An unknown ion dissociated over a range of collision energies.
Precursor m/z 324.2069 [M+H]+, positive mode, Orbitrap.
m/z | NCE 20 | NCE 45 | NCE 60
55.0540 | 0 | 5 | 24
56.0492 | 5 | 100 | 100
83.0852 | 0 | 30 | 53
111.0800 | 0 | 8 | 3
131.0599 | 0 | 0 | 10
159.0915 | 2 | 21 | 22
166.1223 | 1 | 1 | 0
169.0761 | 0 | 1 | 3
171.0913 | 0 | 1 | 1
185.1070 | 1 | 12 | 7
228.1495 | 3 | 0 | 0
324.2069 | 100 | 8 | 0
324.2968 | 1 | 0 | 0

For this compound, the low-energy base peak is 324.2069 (C20H26N3O+) and the high-energy base peak is 56.0492 (C3H6N+).
- Note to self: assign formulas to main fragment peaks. 185.1070 C12H13N2+; 159.0915 C10H11N2+; 83.0852 C6H11+; 56.0492 C3H6N+; 55.0540 C4H7+
- Top-ranked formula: C20H25N3O
- Proposed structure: O=C(CC1CCCC1)N1CC(n2c(C3CC3)nc3ccccc32)C1
